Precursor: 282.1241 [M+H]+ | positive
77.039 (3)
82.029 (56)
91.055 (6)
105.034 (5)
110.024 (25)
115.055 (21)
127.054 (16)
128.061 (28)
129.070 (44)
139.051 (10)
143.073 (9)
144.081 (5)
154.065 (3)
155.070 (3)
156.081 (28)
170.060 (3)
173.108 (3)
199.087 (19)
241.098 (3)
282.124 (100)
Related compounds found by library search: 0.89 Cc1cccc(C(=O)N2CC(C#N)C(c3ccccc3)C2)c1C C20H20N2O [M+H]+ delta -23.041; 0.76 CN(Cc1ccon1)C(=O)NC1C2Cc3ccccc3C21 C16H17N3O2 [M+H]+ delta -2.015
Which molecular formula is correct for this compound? C16H15N3O2
Major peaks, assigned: 199.087 C12H11N2O+, 156.081 C11H10N+, 129.070 C10H9+, 128.061 C10H8+, 127.054 C10H7+, 115.055 C9H7+, 110.024 C5H4NO2+, 82.029 C4H4NO+
Please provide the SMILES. Cc1cc(C(=O)N2CC(C#N)C(c3ccccc3)C2)on1
MS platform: Bruker timsTOF Pro 2
Collision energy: 20/40/60 eV combined
CCS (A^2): 169.8
